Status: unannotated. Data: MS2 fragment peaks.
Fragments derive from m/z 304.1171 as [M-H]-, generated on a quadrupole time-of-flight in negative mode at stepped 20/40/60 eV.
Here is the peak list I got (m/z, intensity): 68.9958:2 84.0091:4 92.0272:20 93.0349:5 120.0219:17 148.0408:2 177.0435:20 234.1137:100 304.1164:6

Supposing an [M-H]- ion, M works out to 304.1171 + 1.0073 = 305.1244 Da.
34 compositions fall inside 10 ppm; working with C14H18F3NO3 (+1.6 ppm; RDBE 5).
Observed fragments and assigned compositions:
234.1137 C13H16NO3-, loss of CHF3
177.0435 C9H7NO3-, loss of C5H10F3
120.0219 C7H4O2-, loss of C7H13F3NO
93.0349 C6H5O-, loss of C8H12F3NO2
92.0272 C6H4O-, loss of C8H13F3NO2
Candidate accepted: CC(C)(C)Oc1ccc(C(=O)NCC(O)C(F)(F)F)cc1, C14H18F3NO3.
